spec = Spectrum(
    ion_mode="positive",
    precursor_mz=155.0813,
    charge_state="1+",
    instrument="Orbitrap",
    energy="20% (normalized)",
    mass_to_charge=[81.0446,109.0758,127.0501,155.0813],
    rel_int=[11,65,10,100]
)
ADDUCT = [M+H]+
FORMULA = C7H10N2O2
SMILES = O=C(O)Cc1cnn(CC)c1
